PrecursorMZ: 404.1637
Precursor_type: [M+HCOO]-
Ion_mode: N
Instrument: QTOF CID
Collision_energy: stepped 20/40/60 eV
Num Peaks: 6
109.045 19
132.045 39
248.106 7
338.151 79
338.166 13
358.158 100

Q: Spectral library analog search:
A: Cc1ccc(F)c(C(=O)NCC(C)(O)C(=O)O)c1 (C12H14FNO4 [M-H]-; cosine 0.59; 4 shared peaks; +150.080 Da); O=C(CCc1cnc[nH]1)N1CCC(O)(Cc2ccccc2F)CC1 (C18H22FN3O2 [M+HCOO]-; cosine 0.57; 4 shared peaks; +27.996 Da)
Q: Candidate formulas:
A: C16H29ClF3NS (-1.8 ppm), C19H22FN3O3 (+2.7 ppm), C15H28ClF2NO4 (-5.6 ppm), C10H26ClN7O5 (-8.1 ppm), C18H30ClNO2S (-8.6 ppm); 64 CHNOPSFCl formulas within 10 ppm
Q: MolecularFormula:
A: C19H22FN3O3
Q: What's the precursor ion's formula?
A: C20H23FN3O5-
Q: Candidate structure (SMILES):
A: O=C(Cc1ccccc1F)NCC1CC(c2nc(C3CC3)no2)CC1O
Q: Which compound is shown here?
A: N-{[(1R,2R,4S)-4-(3-cyclopropyl-1,2,4-oxadiazol-5-yl)-2-hydroxycyclopentyl]methyl}-2-(2-fluorophenyl)acetamide
